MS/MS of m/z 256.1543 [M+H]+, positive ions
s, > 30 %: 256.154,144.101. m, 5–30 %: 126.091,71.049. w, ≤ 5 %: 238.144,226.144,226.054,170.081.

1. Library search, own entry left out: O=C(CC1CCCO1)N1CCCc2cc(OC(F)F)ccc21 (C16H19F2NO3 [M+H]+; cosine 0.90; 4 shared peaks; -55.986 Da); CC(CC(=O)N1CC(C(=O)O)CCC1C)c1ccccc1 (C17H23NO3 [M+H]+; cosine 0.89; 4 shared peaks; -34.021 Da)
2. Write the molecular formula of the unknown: C13H21NO4
3. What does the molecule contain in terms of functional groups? carboxylic acid, amide, piperidine
4. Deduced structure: O=C(O)CC1CCN(C(=O)CC2CCCO2)CC1
5. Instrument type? Orbitrap ID-X
6. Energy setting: NCE 20%
